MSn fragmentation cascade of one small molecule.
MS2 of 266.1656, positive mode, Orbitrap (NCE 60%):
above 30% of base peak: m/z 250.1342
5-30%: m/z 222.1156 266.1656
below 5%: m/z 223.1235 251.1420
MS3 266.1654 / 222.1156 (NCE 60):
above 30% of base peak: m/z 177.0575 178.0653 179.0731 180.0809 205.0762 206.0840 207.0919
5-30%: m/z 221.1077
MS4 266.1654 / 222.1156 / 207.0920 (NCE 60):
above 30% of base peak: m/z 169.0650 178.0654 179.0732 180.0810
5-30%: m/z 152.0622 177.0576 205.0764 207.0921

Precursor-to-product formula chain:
C17H20N3+, minus C2H6N gives C15H14N2+, minus CH3 gives C14H11N2+
Ionized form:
[M+H]+
Formula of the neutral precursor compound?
C17H19N3
Structural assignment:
CN(C)c1ccc2cc3ccc(N(C)C)cc3nc2c1
Compound:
Acridine orange
